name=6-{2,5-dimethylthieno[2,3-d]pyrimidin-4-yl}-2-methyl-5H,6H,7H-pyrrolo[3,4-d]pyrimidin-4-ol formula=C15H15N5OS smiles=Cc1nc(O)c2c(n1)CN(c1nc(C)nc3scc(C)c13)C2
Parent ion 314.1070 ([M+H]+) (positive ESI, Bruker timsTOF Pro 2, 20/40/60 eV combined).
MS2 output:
- ABUNDANT [30-100%]: 314.1072 [C15H16N5OS+]
- LESS ABUNDANT [5-30%]: 107.0607 [C6H7N2+],163.0324 [C8H7N2S+],227.0513,228.0592,256.0534,297.0808 [C15H13N4OS+]
- LOW ABUNDANCE [0-5%]: 180.0587 [C8H10N3S+],190.0440 [C9H8N3S+],204.0589 [C10H10N3S+],245.0859,269.0857
